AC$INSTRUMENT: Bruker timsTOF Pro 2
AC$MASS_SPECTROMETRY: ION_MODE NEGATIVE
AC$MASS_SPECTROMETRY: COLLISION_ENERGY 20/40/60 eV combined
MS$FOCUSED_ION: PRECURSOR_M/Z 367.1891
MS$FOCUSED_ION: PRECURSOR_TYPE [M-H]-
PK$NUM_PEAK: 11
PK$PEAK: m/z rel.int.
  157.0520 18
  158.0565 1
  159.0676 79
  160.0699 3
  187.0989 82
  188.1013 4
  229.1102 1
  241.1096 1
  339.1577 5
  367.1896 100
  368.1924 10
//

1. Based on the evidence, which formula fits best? C19H24N6O2
2. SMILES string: CCCc1noc(CCCC(=O)Nc2ccc3nnc(C4CCC4)n3c2)n1
